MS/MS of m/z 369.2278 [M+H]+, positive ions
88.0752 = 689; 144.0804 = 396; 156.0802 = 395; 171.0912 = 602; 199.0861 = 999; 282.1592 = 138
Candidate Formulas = C21H28N4O2 (-1.9 ppm), C13H30ClFN8O (-2.7 ppm), C16H31F3N4S (-4.4 ppm), C19H27F3N4 (+4.7 ppm); 21 CHNOPSFCl formulas within 5 ppm
Formula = C21H28N4O2
Precursor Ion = C21H29N4O2+
Fragments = 282.1592 C17H20N3O+, 171.0912 C11H11N2+, 156.0802 C11H10N+, 144.0804 C10H10N+, 88.0752 C4H10NO+
Smiles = Cc1ccc(C(CNc2oc(C(C)(C)C)nc2C#N)N2CCOCC2)cc1
Instrument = Orbitrap ID-X
Collision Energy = 30% (normalized)
